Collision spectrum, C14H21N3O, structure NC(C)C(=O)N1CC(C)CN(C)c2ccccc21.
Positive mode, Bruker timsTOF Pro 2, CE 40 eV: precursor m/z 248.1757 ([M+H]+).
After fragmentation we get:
strong (>30%): 119.061 [C7H7N2+] 120.068 [C7H8N2+] 135.092 [C8H11N2+] 162.116 [C10H14N2+] 177.139 [C11H17N2+]
medium (5-30%): 106.066 [C7H8N+] 108.081 [C7H10N+]
weak (<5%): 133.077 [C8H9N2+]
